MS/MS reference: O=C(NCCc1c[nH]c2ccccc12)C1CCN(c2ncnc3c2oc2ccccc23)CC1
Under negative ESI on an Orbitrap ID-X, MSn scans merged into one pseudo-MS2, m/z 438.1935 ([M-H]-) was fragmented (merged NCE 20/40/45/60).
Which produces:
	184.051;100.0
	118.030;14.6
	438.193;11.7
	66.010;11.1
	252.114;6.3
	253.134;5.0
	41.998;3.7
	295.119;3.0
	157.041;2.7
	65.014;2.2
	110.061;2.0
